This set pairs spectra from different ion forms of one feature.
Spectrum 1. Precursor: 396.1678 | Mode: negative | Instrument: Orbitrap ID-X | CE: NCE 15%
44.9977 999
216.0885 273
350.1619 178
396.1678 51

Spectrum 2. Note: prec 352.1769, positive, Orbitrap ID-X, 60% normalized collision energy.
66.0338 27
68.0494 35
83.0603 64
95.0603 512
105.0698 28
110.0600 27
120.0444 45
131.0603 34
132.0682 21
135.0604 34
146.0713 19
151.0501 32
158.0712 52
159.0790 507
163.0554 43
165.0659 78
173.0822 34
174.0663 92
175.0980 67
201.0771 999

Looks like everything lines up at 351.1696 from 396.1678 as [M+HCOO]-, 351.1696 from 352.1769 as [M+H]+ neutral.
Q: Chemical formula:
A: C19H21N5O2
Q: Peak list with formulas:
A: from the [M+H]+ precursor, 201.0771 C10H9N4O+; 175.0980 C9H11N4+; 174.0663 C9H8N3O+; 159.0790 C9H9N3+; 83.0603 C4H7N2+
Q: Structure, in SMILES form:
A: COc1cccc(CCNC(=O)NCc2ccc(-n3ccnc3)nc2)c1
